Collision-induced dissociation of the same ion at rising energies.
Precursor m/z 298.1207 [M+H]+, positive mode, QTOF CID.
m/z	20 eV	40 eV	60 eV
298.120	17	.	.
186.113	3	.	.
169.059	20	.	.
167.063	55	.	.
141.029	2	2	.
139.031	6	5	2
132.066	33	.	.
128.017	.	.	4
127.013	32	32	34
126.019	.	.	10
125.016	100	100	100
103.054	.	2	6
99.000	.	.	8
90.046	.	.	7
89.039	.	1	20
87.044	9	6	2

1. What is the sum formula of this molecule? C15H20ClNO3
2. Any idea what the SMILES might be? CC(C)C(NC(=O)C1COCCO1)c1ccccc1Cl
